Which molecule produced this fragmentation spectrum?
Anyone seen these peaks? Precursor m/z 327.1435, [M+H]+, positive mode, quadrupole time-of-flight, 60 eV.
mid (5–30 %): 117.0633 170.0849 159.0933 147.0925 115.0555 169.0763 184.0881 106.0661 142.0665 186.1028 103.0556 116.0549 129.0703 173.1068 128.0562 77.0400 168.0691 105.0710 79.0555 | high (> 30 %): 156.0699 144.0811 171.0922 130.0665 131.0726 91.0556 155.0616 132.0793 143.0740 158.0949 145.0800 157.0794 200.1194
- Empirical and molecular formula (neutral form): C15H17F3N4O
- Proposed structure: Cc1ccc(-n2nc(NCC(=O)NCC(F)(F)F)cc2C)cc1
